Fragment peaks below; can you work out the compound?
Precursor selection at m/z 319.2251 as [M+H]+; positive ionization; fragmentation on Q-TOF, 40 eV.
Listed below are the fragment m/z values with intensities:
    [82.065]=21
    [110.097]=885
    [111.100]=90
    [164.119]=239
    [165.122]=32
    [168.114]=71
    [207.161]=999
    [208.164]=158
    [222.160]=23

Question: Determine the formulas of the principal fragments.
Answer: 207.161 C11H19N4+, 164.119 C9H14N3+, 110.097 C7H12N+
Question: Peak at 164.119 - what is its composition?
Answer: C9H14N3+
Question: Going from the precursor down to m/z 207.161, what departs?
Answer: C5H8N2O
Question: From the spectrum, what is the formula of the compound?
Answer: C16H26N6O
Question: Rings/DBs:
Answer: 7
Question: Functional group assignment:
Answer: tertiary amine, piperidine
Question: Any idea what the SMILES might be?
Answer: Cc1nc(C)n(CC2CCCN(Cc3nnc(C(C)C)o3)C2)n1
